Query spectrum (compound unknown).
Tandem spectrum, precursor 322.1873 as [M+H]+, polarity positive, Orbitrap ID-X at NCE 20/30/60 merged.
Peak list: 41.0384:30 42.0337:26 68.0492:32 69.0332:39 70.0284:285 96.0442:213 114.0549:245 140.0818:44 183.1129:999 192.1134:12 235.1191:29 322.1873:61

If [M+H]+ is correct, the neutral compound is 322.1873 - 1.0073 = 321.1800 Da.
Got 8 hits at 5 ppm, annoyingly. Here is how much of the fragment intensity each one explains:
C15H23N5O3 -0.2 ppm, 100%
C10H24ClN9O +2.5 ppm, 36%
C9H24N9O2P +3.0 ppm, 100%
C12H24FN5O4 -3.8 ppm, 98%
Rather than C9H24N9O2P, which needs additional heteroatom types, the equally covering C15H23N5O3 is selected (-0.2 ppm, RDBE 7).
Product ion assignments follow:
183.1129 C9H15N2O2+, loss of C6H9N3O
140.0818 C6H10N3O+, loss of C9H14N2O2
114.0549 C5H8NO2+, loss of C10H16N4O
96.0442 C5H6NO+, loss of C10H18N4O2
70.0284 C3H4NO+, loss of C12H20N4O2
Give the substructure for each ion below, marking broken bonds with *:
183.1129 *C1CCN(C(=O)N2CCOCC2)C1
140.0818 *Oc1ccc(N(C)C)nn1
114.0549 *C(=O)N1CCOCC1
96.0442 *C(=O)N1CCC(*)C1
In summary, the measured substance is CN(C)c1ccc(OC2CCN(C(=O)N3CCOCC3)C2)nn1, of composition C15H23N5O3.
